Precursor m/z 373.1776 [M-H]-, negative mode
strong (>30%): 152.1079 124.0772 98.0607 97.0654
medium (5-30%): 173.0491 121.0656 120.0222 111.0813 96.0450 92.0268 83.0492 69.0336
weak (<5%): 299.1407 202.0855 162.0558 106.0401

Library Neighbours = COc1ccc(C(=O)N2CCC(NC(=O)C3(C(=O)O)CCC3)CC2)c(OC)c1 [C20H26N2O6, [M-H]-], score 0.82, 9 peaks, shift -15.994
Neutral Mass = 374.1842
Formula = C20H26N2O5
Fragments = 152.1079 C9H14NO-, 124.0772 C7H10NO-, 98.0607 C5H8NO-, 97.0654 C6H9O-, 96.0450 C5H6NO-, 92.0268 C6H4O-, 83.0492 C5H7O-, 69.0336 C4H5O-
Smiles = CCOc1ccc(C(=O)N2CCC(NC(=O)C3(C(=O)O)CCC3)CC2)cc1
Instrument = Bruker timsTOF Pro 2
Collision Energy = 60 eV
Ccs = 206.2
